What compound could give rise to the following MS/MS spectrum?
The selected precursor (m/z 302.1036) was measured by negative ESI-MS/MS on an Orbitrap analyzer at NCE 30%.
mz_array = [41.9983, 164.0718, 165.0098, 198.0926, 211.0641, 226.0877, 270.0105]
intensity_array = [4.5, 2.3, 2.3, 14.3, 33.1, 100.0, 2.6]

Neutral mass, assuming [M-H]-: 302.1036 + 1.0073 = 303.1109 Da.
19 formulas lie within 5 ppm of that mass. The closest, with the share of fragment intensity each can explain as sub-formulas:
C8H19ClFN5O4 -0.3 ppm, 76%
C16H17NO5 +0.7 ppm, 97%
C11H18ClN5O3 +3.5 ppm, 88%
C10H18N5O4P +4.1 ppm, 97%
Tie-break: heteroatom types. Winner C16H17NO5 (+0.7 ppm, RDBE 9); runner-up C10H18N5O4P needs more element kinds.
Annotated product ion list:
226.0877 C14H12NO2-, loss of C2H4O3
211.0641 C13H9NO2-, loss of C3H7O3
198.0926 C13H12NO-, loss of C3H4O4
41.9983 CNO-, loss of C15H16O4; cyanate
Explained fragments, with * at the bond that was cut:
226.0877 *c1ccc(C)cc1C(=O)NCc1cc(*)c(C)o1
The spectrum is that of 5-{[(2-methoxy-5-methylphenyl)formamido]methyl}-2-methylfuran-3-carboxylic acid, C16H17NO5, SMILES COc1ccc(C)cc1C(=O)NCc1cc(C(=O)O)c(C)o1.
